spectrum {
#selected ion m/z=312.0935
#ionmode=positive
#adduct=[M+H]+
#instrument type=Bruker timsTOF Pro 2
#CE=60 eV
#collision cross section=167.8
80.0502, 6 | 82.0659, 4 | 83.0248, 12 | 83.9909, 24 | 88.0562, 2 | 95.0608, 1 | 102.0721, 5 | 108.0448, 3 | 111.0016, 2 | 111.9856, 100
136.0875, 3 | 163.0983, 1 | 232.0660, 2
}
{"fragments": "111.9856 C4H2NOS+; 108.0448 C6H6NO+; 102.0721 C5H9FN+; 82.0659 C5H8N+", "formula": "C12H14FN5O2S", "rdbe": "8", "groups": "amide; aniline nitrogen; pyrrolidine; thiazole", "smiles": "Cc1nnc(N2CC(F)CC2CNC(=O)c2cscn2)o1"}
